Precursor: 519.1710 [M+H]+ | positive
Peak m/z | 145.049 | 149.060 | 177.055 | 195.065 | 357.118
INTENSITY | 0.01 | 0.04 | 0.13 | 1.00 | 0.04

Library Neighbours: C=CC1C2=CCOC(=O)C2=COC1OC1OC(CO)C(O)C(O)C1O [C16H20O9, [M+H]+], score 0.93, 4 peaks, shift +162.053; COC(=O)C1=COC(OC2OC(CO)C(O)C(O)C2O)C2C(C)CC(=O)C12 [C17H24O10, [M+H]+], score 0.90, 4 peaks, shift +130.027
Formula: C22H30O14
Instrument: Orbitrap ID-X
Collision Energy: 15% (normalized)
